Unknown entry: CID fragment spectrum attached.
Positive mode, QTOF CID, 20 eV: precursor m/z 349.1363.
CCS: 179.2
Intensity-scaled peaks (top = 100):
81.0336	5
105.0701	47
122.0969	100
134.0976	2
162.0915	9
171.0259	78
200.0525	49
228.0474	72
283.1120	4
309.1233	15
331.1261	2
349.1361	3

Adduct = [M+H]+
Fragments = 228.0474 C10H8F2NO3+; 200.0525 C9H8F2NO2+; 171.0259 C8H5F2O2+; 122.0969 C8H12N+; 105.0701 C8H9+
Formula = C18H18F2N2O3
Rdbe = 10
Smiles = c1cccc(CCNC(=O)CNC(=O)c2ccccc2OC(F)F)c1
